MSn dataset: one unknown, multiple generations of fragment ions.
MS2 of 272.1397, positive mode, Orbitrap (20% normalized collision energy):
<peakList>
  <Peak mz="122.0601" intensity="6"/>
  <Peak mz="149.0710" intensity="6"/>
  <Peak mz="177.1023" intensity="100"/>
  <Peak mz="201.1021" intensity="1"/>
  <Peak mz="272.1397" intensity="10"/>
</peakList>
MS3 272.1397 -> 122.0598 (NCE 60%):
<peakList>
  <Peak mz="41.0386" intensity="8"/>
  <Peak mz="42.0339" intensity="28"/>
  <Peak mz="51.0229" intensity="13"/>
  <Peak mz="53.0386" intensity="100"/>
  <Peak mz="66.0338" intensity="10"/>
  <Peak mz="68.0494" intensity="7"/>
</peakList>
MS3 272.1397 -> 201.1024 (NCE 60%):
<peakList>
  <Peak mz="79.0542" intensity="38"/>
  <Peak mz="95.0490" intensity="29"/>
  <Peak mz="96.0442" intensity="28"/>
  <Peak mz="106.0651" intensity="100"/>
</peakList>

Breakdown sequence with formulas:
C15H18N3O2+ -(C8H10N2O)-> C7H8NO+
{"adduct": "[M+H]+", "formula": "C15H17N3O2", "smiles": "CCN(C(=O)c1oc(C2CC2)nc1C)c1ccncc1"}
